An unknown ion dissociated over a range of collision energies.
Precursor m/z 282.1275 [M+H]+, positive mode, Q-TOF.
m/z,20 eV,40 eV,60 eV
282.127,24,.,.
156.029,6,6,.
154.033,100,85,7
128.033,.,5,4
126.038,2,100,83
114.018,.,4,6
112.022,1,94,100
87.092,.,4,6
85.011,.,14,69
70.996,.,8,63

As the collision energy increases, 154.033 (C7H8NOS+) gives way to 112.022 (C5H6NS+) as the dominant ion.
Exercise: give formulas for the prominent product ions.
154.033 C7H8NOS+; 126.038 C6H8NS+; 112.022 C5H6NS+
What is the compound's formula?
C13H19N3O2S
SMILES:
CC(=O)N1CCN(C(=O)CCc2csc(C)n2)CC1
